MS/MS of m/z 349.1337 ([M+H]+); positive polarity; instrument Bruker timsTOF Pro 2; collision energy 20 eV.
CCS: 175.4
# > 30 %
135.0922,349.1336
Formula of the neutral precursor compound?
C16H20N4O3S
Which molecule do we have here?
3-[({5H,6H,7H,8H-imidazo[1,2-a]pyridin-2-yl}methyl)(methyl)sulfamoyl]benzamide
Annotation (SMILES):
CN(Cc1cn2c(n1)CCCC2)S(=O)(=O)c1cccc(C(N)=O)c1
